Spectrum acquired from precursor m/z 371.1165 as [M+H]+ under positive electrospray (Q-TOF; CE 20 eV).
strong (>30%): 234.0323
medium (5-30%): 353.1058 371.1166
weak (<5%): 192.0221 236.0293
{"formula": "C20H19ClN2O3", "smiles": "COCc1ccc(NC(=O)CCc2ncc(-c3ccccc3Cl)o2)cc1"}
